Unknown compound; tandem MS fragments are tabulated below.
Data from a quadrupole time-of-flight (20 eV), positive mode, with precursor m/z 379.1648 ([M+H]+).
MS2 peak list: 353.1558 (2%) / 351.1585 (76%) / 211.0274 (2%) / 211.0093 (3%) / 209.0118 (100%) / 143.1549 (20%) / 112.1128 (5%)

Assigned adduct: [M+H]+. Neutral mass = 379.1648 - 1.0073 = 378.1575 Da.
Taking C17H23ClN6O2 from the 97 candidates at 10 ppm (+1.1 ppm error, RDBE 9).
What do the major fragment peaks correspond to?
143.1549 C8H19N2+, loss of C9H5ClN4O2
112.1128 C7H14N+, loss of C10H10ClN5O2
Confirmed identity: 5-chloro-2-methoxy-N-methyl-N-[(1-methylpiperidin-3-yl)methyl]-4-(1H-1,2,3,4-tetrazol-1-yl)benzamide, C17H23ClN6O2, COc1cc(-n2cnnn2)c(Cl)cc1C(=O)N(C)CC1CCCN(C)C1
